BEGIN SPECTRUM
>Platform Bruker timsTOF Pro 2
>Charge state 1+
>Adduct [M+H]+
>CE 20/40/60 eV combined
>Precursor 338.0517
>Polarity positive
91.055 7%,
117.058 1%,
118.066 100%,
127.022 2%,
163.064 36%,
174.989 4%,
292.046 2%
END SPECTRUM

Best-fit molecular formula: C15H15NO4S2. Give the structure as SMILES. Cc1cc(S(=O)(=O)N2c3ccccc3CC2C(=O)O)sc1C.
